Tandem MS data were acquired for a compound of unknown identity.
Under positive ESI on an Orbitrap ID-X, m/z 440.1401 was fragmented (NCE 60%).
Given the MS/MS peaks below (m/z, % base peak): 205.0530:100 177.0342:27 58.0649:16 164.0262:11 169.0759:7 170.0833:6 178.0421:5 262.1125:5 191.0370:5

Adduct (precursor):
[M+H]+
So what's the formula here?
C23H23Cl2N5
2D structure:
c1cc(NCCN(C)CCNc2ccnc3cc(Cl)ccc23)c2ccc(Cl)cc2n1
